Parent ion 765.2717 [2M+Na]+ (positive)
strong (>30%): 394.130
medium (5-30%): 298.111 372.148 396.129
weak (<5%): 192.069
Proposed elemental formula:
C17H25NO6S
Q: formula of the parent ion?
C34H50N2NaO12S2+
Assign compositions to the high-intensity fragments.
394.130 C17H25NNaO6S+; 298.111 C14H20NO4S+
Connectivity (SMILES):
CCOC(=O)C1CCCCN1S(=O)(=O)c1cc(OC)c(OC)cc1C
Instrument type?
Bruker timsTOF Pro 2
Energy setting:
40 eV
CCS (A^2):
279.6
